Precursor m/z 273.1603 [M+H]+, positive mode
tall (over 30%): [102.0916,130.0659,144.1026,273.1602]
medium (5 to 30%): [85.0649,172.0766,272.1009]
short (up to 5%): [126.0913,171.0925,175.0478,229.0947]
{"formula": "C16H20N2O2", "fragments": "172.0766 C11H10NO+; 144.1026 C7H14NO2+; 130.0659 C9H8N+; 102.0916 C5H12NO+; 85.0649 C5H9O+", "smiles": "O=C(CCc1c[nH]c2ccccc12)NC1CCCOC1", "instrument": "Bruker timsTOF Pro 2", "collision_energy": "20 eV", "ccs": "158.7"}
